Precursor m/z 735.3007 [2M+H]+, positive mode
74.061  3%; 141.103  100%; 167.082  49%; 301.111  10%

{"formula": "C18H23ClFN3O2", "smiles": "CC(C)(CNC(=O)N1CC(NC(=O)C2CC2)C1)c1cccc(Cl)c1F", "instrument": "Bruker timsTOF Pro 2", "collision_energy": "60 eV", "ccs": "262.4"}
